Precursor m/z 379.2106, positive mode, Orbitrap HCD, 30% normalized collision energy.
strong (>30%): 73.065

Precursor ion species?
[M+Na]+
State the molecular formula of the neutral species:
C20H28N4O2
Elucidated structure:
O=C(C1CN(C(=O)C2CCCCC2)C1)N1CCC(c2ccncn2)CC1
